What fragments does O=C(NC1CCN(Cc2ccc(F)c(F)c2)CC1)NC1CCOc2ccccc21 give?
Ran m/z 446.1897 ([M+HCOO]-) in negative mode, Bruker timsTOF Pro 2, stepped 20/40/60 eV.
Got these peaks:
INTENSE: 93.035 [C6H5O-]	148.077 [C9H10NO-]	400.183 [C22H24F2N3O2-]	446.189 | MODERATE: 120.044 [C7H6NO-] | FAINT: 250.117 [C13H14F2N3-]
CCS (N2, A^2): 213.4
